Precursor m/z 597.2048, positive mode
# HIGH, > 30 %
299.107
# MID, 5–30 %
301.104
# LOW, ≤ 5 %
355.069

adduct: [2M+H]+
formula: C13H18N2O4S
precursor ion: C26H37N4O8S2+
instrument: Bruker timsTOF Pro 2
collision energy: 20 eV
ccs: 219.3
